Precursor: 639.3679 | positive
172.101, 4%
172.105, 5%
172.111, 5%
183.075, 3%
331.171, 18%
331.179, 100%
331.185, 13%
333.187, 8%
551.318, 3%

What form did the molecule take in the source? [2M+Na]+
Q: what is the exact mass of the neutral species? 308.1889
Based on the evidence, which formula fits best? C20H24N2O
Product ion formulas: 331.179 C20H24N2NaO+; 172.101 C11H12N2+
What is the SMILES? Cc1ccc(CN(C)C(=O)NC2CCc3ccccc32)c(C)c1
Which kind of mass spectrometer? Bruker timsTOF Pro 2
Energy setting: 60 eV
CCS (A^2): 249.9
